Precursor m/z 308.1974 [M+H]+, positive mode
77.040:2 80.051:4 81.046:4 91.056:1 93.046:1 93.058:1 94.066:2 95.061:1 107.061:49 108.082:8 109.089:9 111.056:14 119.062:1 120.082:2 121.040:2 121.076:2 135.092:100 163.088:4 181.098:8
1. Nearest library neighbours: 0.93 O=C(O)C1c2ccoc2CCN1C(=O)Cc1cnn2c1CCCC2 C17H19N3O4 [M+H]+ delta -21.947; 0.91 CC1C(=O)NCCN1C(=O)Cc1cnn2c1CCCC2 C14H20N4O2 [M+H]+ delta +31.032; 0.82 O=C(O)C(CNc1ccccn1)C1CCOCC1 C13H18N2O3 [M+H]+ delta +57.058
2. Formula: C16H25N3O3
3. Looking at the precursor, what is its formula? C16H26N3O3+
4. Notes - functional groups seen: carboxylic acid, amide, pyrazole
5. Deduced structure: CC(C)(C)CN(CC(=O)O)C(=O)Cc1cnn2c1CCCC2
6. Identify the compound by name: 2-[N-(2,2-dimethylpropyl)-2-{4H,5H,6H,7H-pyrazolo[1,5-a]pyridin-3-yl}acetamido]acetic acid
7. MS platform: Bruker timsTOF Pro 2
8. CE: 60 eV
9. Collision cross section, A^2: 178.1
